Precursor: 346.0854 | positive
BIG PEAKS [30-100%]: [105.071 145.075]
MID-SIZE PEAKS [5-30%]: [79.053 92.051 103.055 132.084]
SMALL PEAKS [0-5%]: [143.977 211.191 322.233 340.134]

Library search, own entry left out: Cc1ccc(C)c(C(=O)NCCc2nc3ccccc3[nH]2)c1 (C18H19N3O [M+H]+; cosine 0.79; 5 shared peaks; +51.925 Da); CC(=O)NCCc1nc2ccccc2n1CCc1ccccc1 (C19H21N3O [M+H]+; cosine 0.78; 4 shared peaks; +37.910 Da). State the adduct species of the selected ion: [M+H]+. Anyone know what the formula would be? C16H15N3O4S. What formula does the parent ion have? C16H16N3O4S+. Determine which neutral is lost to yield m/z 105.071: C8H7N3O4S. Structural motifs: sulfonamide; benzene ring; pyrimidine. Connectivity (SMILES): Cc1cccc(CNS(=O)(=O)c2ccc3[nH]c(=O)[nH]c(=O)c3c2)c1. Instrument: Bruker timsTOF Pro 2. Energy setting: 60 eV. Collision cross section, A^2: 245.3.
